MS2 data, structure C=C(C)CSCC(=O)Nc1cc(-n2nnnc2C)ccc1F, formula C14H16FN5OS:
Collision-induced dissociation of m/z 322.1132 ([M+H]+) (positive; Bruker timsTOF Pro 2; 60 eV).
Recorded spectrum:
mass_to_charge:98.0403 rel:100, mass_to_charge:108.0248 rel:65, mass_to_charge:109.0319 rel:35, mass_to_charge:110.0401 rel:49, mass_to_charge:125.0514 rel:59, mass_to_charge:134.0061 rel:58, mass_to_charge:146.0720 rel:40, mass_to_charge:149.0513 rel:49, mass_to_charge:150.0580 rel:57, mass_to_charge:151.0596 rel:63, mass_to_charge:158.0716 rel:30, mass_to_charge:164.0621 rel:67, mass_to_charge:165.0699 rel:88, mass_to_charge:176.0622 rel:31, mass_to_charge:177.0463 rel:45
CCS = 180.3
